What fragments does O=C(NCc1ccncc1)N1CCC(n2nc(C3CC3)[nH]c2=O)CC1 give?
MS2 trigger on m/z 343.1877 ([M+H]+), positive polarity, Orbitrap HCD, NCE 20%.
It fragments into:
109.076:106 126.066:38 135.055:29 209.140:67 235.119:999 343.188:386
